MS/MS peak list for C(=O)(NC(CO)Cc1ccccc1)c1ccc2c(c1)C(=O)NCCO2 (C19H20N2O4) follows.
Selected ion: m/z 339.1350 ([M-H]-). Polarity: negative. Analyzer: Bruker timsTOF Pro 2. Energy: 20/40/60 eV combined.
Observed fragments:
strong (>30%): 205.0615 [C10H9N2O3-] 339.1351 [C19H19N2O4-]
medium (5-30%): 93.0345 [C6H5O-] 136.0406 [C7H6NO2-]
Ion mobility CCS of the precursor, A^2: 188.9
